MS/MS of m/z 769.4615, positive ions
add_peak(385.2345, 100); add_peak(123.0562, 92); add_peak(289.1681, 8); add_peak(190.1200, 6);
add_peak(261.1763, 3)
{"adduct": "[2M+H]+", "formula": "C20H28N6O2", "fragments": "385.2345 C20H29N6O2+; 123.0562 C6H7N2O+", "rdbe": "10", "smiles": "N1(C(=O)c2cn(C)nc2C)CC(CNC(=O)C2(C)CC2)C(c2cncn2C)C1", "instrument": "Bruker timsTOF Pro 2", "collision_energy": "60 eV", "ccs": "282.6"}
